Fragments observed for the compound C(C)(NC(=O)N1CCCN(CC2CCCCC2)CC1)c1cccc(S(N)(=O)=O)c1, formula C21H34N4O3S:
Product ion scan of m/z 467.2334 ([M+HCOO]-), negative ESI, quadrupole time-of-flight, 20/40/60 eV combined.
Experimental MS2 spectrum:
1) 156.012/0.04 (C6H6NO2S-)
2) 182.028/0.29 (C8H8NO2S-)
3) 210.012/0.05
4) 225.034/0.63
5) 421.228/1.00 (C21H33N4O3S-)
